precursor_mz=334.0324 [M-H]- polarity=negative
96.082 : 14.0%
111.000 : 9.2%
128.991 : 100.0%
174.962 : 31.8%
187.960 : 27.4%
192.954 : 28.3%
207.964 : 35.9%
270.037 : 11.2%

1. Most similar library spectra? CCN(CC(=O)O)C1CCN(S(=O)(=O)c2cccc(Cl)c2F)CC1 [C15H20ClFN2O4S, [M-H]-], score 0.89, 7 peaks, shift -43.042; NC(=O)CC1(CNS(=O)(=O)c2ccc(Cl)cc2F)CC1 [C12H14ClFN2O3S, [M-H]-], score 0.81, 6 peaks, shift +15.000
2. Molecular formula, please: C13H15ClFNO4S
3. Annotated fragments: 207.964 C6H4ClFNO2S-, 192.954 C6H3ClFO2S-, 174.962 C6H4ClO2S-, 128.991 C6H3ClF-, 96.082 C6H10N-
4. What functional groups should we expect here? carboxylic acid, sulfonamide, benzene ring, piperidine, aryl fluoride, aryl chloride
5. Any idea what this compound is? rac-(2R,4R)-1-(3-chloro-2-fluorobenzenesulfonyl)-2-methylpiperidine-4-carboxylic acid
6. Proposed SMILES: CC1CC(C(=O)O)CCN1S(=O)(=O)c1cccc(Cl)c1F
7. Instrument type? Bruker timsTOF Pro 2
8. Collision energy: 40 eV
9. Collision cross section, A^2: 178.2
